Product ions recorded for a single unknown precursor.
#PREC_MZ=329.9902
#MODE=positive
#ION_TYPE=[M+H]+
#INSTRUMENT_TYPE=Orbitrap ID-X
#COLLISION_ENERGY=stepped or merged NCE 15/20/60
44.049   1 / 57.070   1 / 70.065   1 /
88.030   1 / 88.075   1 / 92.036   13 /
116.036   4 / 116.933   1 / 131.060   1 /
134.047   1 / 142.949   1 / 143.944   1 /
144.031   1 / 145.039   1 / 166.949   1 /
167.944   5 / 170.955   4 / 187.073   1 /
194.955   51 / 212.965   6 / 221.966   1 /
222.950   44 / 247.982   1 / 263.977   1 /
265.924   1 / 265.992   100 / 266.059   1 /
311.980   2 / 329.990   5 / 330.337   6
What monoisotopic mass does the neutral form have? 328.9834. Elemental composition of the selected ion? C11H13BrN3O2S+. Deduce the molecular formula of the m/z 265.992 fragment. C10H9BrN3O+. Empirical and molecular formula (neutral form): C11H12BrN3O2S. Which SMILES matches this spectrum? C[S+]([O-])CCNC(=O)c1ccc2c(Br)cnn2c1.
